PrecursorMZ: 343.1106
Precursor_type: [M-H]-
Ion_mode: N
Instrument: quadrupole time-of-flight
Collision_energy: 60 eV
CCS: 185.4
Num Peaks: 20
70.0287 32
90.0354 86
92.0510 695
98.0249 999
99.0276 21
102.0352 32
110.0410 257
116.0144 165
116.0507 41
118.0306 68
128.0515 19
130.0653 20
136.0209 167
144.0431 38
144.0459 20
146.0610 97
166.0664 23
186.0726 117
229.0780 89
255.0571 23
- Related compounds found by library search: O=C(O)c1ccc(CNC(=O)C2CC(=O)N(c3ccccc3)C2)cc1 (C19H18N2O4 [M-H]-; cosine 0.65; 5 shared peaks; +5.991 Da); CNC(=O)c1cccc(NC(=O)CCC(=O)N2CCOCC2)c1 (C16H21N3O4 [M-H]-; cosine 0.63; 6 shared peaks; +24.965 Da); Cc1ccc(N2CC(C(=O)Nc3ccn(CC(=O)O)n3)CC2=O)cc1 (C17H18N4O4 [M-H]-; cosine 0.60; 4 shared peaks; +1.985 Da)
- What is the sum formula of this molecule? C18H17FN2O4
- Assign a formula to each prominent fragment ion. 229.0780 C13H10FN2O-, 186.0726 C12H9FN-, 146.0610 C9H8NO-, 136.0209 C7H3FNO-, 116.0144 C7H2NO-, 110.0410 C6H5FN-, 98.0249 C4H4NO2-, 92.0510 C6H6N-
- Functional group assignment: ester, amide, methoxy, benzene ring, aryl fluoride
- Structure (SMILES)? COC(=O)CCC(=O)Nc1cccc(C(=O)Nc2cccc(F)c2)c1
